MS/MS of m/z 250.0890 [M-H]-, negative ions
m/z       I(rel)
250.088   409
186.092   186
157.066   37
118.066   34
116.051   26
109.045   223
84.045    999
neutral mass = 251.0958
candidate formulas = C13H14FNO3 (+2.0 ppm), C6H11F2N7O2 (+8.2 ppm), C8H17N3O4S (+9.2 ppm); 17 CHNOPSFCl formulas within 10 ppm
formula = C13H14FNO3
smiles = O=C(O)C1(C(=O)NCCc2ccccc2F)CC1
name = 1-{[2-(2-fluorophenyl)ethyl]carbamoyl}cyclopropane-1-carboxylic acid
instrument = Bruker timsTOF Pro 2
collision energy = 20/40/60 eV combined
ccs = 159.4
